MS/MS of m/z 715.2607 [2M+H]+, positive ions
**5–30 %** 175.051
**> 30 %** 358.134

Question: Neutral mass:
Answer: 357.1259
Question: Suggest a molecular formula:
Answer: C17H19N5O2S
Question: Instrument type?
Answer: Bruker timsTOF Pro 2
Question: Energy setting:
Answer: stepped 20/40/60 eV
Question: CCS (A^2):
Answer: 253.8
